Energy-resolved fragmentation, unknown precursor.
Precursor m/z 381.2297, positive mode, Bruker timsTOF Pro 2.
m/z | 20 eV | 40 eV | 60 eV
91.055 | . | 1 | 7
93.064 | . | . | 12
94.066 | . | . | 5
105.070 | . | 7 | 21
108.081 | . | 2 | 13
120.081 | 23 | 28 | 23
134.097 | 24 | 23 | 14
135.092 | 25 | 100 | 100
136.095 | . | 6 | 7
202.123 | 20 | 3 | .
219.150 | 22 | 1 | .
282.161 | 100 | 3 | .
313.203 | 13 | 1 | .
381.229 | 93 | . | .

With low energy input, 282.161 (C17H20N3O+) is the prominent product ion; with high energy input, 135.092 (C8H11N2+) is.
- Which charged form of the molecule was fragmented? [M+H]+
- Which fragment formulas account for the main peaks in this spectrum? 313.203 C18H25N4O+; 282.161 C17H20N3O+; 219.150 C13H19N2O+; 202.123 C13H16NO+; 135.092 C8H11N2+; 134.097 C9H12N+; 120.081 C8H10N+; 108.081 C7H10N+
- What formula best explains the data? C22H28N4O2
- Give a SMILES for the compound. CC1CCc2n[nH]cc2C1C(=O)NCc1ccccc1CN(C)C(=O)C1CC1
